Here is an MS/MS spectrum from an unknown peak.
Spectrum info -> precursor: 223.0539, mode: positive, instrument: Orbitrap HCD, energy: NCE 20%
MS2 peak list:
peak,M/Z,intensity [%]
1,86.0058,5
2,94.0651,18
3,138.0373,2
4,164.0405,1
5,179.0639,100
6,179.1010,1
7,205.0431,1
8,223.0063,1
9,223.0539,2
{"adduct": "[M+H]+", "formula": "C10H10N2O2S", "groups": "carboxylic acid; thiazole", "smiles": "Cc1cc(C(=O)O)c(C)n1-c1nccs1"}
